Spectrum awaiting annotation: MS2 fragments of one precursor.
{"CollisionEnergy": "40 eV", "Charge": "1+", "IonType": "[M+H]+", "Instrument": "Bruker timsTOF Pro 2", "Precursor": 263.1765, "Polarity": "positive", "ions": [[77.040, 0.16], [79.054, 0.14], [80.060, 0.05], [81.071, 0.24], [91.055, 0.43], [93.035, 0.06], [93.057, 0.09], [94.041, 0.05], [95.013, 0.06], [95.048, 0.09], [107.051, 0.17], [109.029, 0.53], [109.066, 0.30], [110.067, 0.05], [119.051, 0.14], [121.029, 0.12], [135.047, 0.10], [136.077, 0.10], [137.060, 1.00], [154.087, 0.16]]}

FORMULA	C15H22N2O2
SMILES	CC(C)c1ccoc1C(=O)N(CCC#N)C(C)(C)C
